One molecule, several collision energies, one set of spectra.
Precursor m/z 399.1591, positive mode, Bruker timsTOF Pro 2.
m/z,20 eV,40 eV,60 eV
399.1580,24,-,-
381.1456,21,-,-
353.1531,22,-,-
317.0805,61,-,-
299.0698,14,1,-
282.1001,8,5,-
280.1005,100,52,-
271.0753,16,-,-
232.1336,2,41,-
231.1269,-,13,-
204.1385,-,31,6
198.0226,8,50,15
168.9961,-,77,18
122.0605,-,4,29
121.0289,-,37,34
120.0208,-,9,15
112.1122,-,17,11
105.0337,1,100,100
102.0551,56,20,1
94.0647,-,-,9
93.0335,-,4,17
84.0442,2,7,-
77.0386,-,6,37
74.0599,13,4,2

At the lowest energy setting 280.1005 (C14H18NO3S+) is the base peak; at the highest, 105.0337 (C7H5O+) is.
ADDUCT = [M+H]+
FORMULA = C18H26N2O6S
NAME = 2-({3-[cyclohexyl(methyl)sulfamoyl]phenyl}formamido)-3-hydroxybutanoic acid
SMILES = CC(O)C(NC(=O)c1cccc(S(=O)(=O)N(C)C2CCCCC2)c1)C(=O)O
